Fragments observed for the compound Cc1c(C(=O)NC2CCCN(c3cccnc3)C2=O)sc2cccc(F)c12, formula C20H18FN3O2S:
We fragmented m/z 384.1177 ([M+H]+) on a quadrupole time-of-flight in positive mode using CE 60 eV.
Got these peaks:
m/z (Th)	78.0343	79.0420	94.0528	105.0452	107.0606	119.0607	121.0409	132.0687	145.0112	147.0923	165.0175	193.0126
int	5.2	6.1	9.5	7.7	7.0	10.4	14.3	4.6	9.6	22.3	65.9	100.0
CCS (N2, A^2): 195.0
